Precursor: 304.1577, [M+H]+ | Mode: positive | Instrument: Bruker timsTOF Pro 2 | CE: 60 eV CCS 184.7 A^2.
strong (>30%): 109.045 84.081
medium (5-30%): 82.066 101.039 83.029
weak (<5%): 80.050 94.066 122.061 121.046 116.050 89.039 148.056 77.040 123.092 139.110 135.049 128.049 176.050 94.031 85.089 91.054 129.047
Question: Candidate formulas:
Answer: C12H19F2N5O2 (-0.9 ppm), C15H18FN5O (+2.9 ppm), C14H23ClFN3O (-3.1 ppm), C11H24ClF2N3O2 (-6.9 ppm), C12H24F3NO2S (+8.0 ppm); 20 CHNOPSFCl formulas within 10 ppm
Question: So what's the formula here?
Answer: C15H18FN5O
Question: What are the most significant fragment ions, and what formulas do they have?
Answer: 109.045 C7H6F+, 84.081 C5H10N+, 82.066 C5H8N+
Question: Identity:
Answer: N-[(2-fluorophenyl)methyl]-1-(piperidin-4-yl)-1H-1,2,3-triazole-4-carboxamide
Question: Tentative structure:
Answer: O=C(NCc1ccccc1F)c1cn(C2CCNCC2)nn1
